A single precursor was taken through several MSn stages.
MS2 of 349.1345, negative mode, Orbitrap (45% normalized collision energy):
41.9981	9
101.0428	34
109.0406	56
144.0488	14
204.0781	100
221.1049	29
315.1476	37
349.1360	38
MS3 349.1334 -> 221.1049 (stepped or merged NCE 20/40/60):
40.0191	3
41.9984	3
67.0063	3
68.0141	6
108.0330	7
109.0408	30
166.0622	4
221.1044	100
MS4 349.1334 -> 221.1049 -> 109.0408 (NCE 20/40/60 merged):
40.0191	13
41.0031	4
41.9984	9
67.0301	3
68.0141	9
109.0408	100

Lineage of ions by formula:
C16H21N4O3S- -(C6H8OS)-> C10H13N4O2- -(C5H8N2O)-> C5H5N2O-
{"adduct": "[M-H]-", "formula": "C16H22N4O3S", "smiles": "C1CC(NC(=O)C2CCCSC2)CN1C(=O)c1cc(=O)[nH]c(C)n1"}
